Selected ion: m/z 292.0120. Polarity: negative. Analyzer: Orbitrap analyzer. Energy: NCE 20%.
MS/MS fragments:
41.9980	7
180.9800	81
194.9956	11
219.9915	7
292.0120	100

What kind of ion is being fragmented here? [M-H]-. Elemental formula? C12H8ClN3O4. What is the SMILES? O=C1CCC(N2C(=O)c3ccnc(Cl)c3C2=O)C(=O)N1.
